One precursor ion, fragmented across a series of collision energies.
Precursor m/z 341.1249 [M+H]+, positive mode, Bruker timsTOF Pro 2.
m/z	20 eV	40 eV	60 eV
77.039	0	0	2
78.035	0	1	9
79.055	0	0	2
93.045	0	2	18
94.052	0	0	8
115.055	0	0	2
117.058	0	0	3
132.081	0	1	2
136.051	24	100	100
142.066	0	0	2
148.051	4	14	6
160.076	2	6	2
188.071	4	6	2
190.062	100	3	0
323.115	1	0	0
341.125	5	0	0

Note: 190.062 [C9H8N3O2+] is the top peak at low CE, replaced by 136.051 [C6H6N3O+] once the energy is high.
What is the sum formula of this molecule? C17H16N4O4. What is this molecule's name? 2-[3-(3-{3-oxo-2H,3H-[1,2,4]triazolo[4,3-a]pyridin-2-yl}propanamido)phenyl]acetic acid. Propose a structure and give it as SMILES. O=C(O)Cc1cccc(NC(=O)CCn2nc3ccccn3c2=O)c1.
